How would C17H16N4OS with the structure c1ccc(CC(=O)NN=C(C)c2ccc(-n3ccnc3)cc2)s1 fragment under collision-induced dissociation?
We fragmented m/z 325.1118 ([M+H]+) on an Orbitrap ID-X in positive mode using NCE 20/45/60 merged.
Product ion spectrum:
144.068|30 "C9H8N2+"; 145.076|2 "C9H9N2+"; 158.084|21 "C10H10N2+"; 164.028|5; 170.071|41 "C10H8N3+"; 171.092|3; 185.095|7 "C11H11N3+"; 186.103|22 "C11H12N3+"; 190.043|3; 199.098|2 "C11H11N4+"; 325.111|100 "C17H17N4OS+"
